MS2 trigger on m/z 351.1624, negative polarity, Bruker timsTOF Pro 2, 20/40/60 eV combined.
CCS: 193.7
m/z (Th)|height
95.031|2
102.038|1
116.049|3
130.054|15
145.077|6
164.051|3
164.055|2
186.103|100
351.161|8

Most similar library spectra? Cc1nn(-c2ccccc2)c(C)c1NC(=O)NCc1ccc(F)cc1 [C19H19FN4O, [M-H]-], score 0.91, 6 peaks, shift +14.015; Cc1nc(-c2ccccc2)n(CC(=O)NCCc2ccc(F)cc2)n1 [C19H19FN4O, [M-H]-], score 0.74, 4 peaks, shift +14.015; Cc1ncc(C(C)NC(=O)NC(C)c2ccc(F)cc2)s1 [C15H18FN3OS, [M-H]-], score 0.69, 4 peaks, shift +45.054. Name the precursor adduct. [M-H]-. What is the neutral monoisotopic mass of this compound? 352.1699. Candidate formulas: C20H21FN4O (-0.7 ppm), C13H18F2N10 (+3.6 ppm), C17H27F3O2S (+3.7 ppm), C9H23F3N6O5 (+4.2 ppm), C12H20N10O3 (-6.6 ppm); 50 CHNOPSFCl formulas within 10 ppm. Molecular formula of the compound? C20H21FN4O. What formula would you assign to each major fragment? 186.103 C11H12N3-; 145.077 C9H9N2-. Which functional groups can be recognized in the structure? urea, benzene ring, pyrazole, aryl fluoride. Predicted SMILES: Cc1nn(-c2ccccc2)c(C)c1NC(=O)NC(C)c1ccc(F)cc1. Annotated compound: 3-(3,5-dimethyl-1-phenyl-1H-pyrazol-4-yl)-1-[(1R)-1-(4-fluorophenyl)ethyl]urea.
